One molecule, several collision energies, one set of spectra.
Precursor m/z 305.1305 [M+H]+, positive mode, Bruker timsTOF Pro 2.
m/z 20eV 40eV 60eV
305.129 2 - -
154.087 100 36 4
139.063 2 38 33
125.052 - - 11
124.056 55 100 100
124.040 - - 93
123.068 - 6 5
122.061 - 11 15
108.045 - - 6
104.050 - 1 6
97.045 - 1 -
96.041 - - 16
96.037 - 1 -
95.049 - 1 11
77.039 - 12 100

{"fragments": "139.063 C7H9NO2+; 124.056 C7H7FN+; 122.061 C7H8NO+; 95.049 C6H7O+", "formula": "C16H17FN2O3", "smiles": "COc1ccc(NC(=O)CNc2ccccc2F)c(OC)c1"}
